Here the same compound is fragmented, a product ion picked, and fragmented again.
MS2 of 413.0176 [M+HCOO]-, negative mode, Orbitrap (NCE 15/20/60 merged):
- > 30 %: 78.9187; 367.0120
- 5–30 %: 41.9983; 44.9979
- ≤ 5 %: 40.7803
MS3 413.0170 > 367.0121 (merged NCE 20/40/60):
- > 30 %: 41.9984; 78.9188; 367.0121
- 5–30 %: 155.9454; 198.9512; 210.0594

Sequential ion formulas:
C16H18BrN2O4S- -(CH2O2)-> C15H16BrN2O2S-
FORMULA: C15H17BrN2O2S
SMILES: c1ccsc1C(CCO)CCNC(=O)c1cncc(Br)c1
